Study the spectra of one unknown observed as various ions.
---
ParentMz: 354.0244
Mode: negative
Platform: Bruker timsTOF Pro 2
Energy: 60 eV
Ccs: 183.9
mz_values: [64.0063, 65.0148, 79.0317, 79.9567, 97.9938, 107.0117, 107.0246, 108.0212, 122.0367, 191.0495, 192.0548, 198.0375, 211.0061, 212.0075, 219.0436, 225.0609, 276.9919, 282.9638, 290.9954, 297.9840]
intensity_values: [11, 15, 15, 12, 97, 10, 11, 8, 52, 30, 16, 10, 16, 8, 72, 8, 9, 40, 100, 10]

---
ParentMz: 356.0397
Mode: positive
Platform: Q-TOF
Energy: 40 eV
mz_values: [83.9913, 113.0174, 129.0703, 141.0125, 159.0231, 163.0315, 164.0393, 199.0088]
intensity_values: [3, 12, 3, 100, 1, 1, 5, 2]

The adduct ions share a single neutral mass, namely 355.0317 from 354.0244 as [M-H]-, 355.0324 from 356.0397 as [M+H]+.
formula	C15H15Cl2N3OS
fragments	from the [M-H]- precursor, 282.9638 C12H7Cl2NOS-; 97.9938 C3H2N2S-
smiles	CNc1nc(C(=O)N2CCc3cc(Cl)c(Cl)cc3C2C)cs1
name	4-(6,7-dichloro-1-methyl-1,2,3,4-tetrahydroisoquinoline-2-carbonyl)-N-methyl-1,3-thiazol-2-amine
